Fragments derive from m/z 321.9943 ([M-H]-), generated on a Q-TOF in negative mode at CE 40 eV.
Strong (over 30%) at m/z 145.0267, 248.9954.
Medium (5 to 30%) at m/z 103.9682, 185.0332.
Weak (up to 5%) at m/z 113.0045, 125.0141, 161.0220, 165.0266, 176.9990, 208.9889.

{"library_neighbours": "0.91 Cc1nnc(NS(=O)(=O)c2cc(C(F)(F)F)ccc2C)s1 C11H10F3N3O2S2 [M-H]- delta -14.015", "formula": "C10H8F3N3O2S2", "precursor_ion": "C10H7F3N3O2S2-", "smiles": "FC(F)(F)c1ccccc1S(=O)(=O)Nc1nnc(C)s1"}
